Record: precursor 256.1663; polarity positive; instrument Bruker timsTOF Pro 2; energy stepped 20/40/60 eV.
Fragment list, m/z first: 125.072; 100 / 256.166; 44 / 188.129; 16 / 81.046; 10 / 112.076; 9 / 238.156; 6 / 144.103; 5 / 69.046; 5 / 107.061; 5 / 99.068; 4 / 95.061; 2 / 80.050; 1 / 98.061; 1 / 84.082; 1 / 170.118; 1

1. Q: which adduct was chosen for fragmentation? [M+H]+
2. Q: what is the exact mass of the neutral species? 255.1583
3. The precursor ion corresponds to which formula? C12H22N3O3+
4. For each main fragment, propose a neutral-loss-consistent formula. 188.129 C9H18NO3+, 125.072 C6H9N2O+, 81.046 C4H5N2+
5. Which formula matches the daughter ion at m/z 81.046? C4H5N2+
6. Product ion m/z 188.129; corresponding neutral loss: C3H4N2
7. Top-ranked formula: C12H21N3O3
8. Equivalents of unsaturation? 4
9. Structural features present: alcohol; methoxy; tertiary amine; morpholine; pyrazole
10. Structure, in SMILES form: COCC1CN(CC(O)Cn2cccn2)CCO1
11. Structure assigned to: 1-[2-(methoxymethyl)morpholin-4-yl]-3-(1H-pyrazol-1-yl)propan-2-ol
